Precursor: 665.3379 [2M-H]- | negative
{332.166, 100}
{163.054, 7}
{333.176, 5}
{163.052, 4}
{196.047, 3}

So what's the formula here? C14H27N3O4S
SMILES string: C(CCCN1CCOCC1)C(=O)N1CCCC(S(N)(=O)=O)C1
Which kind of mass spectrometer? Bruker timsTOF Pro 2
Collision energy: 40 eV
CCS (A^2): 253.8
